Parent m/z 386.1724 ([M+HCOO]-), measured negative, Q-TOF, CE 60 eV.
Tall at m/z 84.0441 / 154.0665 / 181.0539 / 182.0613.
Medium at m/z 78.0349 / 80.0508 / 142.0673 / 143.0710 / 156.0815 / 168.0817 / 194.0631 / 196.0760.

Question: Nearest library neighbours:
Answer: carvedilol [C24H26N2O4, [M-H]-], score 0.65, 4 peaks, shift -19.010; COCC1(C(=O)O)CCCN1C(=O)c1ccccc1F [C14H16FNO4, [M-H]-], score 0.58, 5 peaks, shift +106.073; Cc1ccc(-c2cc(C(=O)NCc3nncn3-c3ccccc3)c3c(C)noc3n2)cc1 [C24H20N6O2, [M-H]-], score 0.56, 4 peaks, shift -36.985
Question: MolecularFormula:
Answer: C19H23N3O3
Question: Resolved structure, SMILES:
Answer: NC(=O)CC1(O)CCCN(C(=O)CCc2ccc3ccccc3n2)C1
Question: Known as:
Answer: 2-{3-hydroxy-1-[3-(quinolin-2-yl)propanoyl]piperidin-3-yl}acetamide
